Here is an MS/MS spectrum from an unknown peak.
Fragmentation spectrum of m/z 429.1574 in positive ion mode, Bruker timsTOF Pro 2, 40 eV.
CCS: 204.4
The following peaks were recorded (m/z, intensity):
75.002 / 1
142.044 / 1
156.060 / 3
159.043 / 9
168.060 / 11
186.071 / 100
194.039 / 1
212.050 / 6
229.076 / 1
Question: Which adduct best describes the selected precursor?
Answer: [M+H]+
Question: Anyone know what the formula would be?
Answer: C19H23F3N4O2S
Question: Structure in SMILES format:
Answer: CCCC(NC(=O)Nc1nnc(C2CCOCC2)s1)c1cccc(C(F)(F)F)c1
